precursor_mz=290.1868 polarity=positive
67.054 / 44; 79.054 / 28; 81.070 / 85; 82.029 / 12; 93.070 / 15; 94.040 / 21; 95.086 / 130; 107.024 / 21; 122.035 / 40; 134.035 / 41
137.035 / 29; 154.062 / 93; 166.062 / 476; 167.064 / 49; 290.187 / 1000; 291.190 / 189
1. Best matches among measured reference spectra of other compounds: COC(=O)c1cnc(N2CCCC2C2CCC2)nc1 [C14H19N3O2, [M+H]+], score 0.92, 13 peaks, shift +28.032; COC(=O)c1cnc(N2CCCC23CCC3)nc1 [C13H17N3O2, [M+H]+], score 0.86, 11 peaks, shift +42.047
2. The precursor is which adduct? [M+H]+
3. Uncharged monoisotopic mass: 289.1790
4. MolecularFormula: C16H23N3O2
5. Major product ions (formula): 166.062 C7H8N3O2+, 154.062 C6H8N3O2+, 95.086 C7H11+
6. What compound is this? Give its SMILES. COC(=O)c1cnc(N2CCCC2C2CCCCC2)nc1
7. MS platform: Bruker timsTOF Pro 2
8. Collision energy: 20/40/60 eV combined
9. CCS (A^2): 172.4
